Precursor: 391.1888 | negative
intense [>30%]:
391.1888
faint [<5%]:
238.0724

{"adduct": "[M-H]-", "candidate_formulas": "C21H24N6O2 (0.0 ppm), C20H28N2O6 (+3.4 ppm), C10H26F2N8O6 (+4.4 ppm); 43 CHNOPSFCl formulas within 5 ppm", "formula": "C21H24N6O2", "smiles": "COC1C2CC3CN(C(=O)Nc4c(-c5cnn(C)c5)nc5ccccn45)C1C3C2", "instrument": "Orbitrap ID-X", "collision_energy": "20% (normalized)"}
